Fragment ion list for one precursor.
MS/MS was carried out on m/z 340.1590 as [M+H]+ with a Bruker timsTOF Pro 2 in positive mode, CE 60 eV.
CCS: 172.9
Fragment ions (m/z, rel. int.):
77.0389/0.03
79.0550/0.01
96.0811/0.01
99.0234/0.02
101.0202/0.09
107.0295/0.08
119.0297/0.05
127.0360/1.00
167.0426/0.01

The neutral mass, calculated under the [M+H]+ assumption, is 340.1590 - 1.0073 = 339.1517 Da.
Neutral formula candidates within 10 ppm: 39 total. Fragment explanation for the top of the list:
C16H23FN3O2P +1.6 ppm, 100%
C15H19F2N5O2 +3.1 ppm, 100%
C10H17F4N9 -7.6 ppm, 93%
C20H19F2N3 -8.8 ppm, 100%
Both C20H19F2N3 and C15H19F2N5O2 rationalize the MS/MS pattern to the same extent, and the correct formula is C15H19F2N5O2 (+3.1 ppm, RDBE 8).
Here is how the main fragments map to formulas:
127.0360 C7H5F2+, loss of C8H15N5O2
107.0295 C7H4F+, loss of C8H16FN5O2
Cleaved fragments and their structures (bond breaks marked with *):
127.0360 *Cc1cc(F)ccc1F
The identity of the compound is COC1(CO)CCN(c2nnnn2Cc2cc(F)ccc2F)CC1, formula C15H19F2N5O2.
